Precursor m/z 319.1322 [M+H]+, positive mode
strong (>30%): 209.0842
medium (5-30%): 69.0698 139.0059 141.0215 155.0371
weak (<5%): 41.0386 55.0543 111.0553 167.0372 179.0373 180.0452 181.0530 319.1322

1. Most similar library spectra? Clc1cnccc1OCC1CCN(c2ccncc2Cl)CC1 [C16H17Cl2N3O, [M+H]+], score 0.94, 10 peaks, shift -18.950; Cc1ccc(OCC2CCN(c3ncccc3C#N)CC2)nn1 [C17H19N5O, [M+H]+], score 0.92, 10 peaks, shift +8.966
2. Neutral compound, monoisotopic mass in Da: 318.1247
3. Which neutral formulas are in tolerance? C16H19ClN4O (+0.6 ppm), C11H24F2N2O2S2 (+0.6 ppm), C10H20F2N2O7 (+3.4 ppm), C14H18N6OS (-4.3 ppm); 26 CHNOPSFCl formulas within 5 ppm
4. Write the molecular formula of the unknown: C16H19ClN4O
5. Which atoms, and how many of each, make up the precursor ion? C16H20ClN4O+
6. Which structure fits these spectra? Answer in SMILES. Cc1ccc(OCC2CCN(c3ccncc3Cl)CC2)nn1
7. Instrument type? Orbitrap ID-X
8. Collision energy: NCE 15/20/60 merged
